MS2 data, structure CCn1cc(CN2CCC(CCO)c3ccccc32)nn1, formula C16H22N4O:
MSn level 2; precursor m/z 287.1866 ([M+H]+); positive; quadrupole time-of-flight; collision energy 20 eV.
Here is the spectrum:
#mass/charge	Rel. Int.	label
287.1881	100.0	C16H23N4O+
214.1236	30.2
177.1153	12.7	C9H13N4+
269.1770	11.0	C16H21N4+
187.1239	6.3
132.0815	6.0	C9H10N+
160.1129	5.0	C11H14N+
259.1812	4.9
CCS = 166.4
